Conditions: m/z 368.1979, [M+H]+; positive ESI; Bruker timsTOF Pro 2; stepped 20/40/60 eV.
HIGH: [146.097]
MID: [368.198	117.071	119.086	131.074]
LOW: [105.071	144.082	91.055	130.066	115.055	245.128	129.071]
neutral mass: 367.1896
precursor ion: C21H26N3O3+
fragments: 146.097 C10H12N+; 119.086 C9H11+; 117.071 C9H9+
diagnostic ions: 91.055 = benzyl/tropylium
formula: C21H25N3O3
rdbe: 11
groups: amide; methoxy; tertiary amine; benzene ring
smiles: COc1cccc(NC(=O)CN(C)C(=O)CN2CCc3ccccc3C2)c1
